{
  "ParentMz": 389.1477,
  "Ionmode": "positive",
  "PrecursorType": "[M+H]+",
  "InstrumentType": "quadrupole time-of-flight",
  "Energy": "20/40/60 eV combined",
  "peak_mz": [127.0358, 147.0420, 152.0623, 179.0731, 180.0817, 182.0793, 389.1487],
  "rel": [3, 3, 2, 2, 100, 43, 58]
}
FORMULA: C21H19F3N2O2
SMILES: O=C(Cc1cccc2c1[nH]c1ccccc12)N1CC2CC1CC2(O)C(F)(F)F
